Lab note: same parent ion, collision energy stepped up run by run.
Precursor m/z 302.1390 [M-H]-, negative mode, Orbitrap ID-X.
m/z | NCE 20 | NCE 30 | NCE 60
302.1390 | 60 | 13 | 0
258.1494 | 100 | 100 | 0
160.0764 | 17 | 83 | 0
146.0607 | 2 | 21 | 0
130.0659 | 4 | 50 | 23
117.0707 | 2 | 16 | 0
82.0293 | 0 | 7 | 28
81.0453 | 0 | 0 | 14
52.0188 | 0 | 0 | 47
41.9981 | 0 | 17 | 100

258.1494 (C16H20NO2-) dominates at low energy and 41.9981 (CNO-) at high energy.
{"fragments": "258.1494 C16H20NO2-; 160.0764 C10H10NO-; 146.0607 C9H8NO-; 130.0659 C9H8N-; 117.0707 C9H9-; 82.0293 C4H4NO-; 52.0188 C3H2N-; 41.9981 CNO-", "formula": "C17H21NO4", "smiles": "O=C1OC(C(=O)NCC2(O)CCCCC2)Cc2ccccc21"}
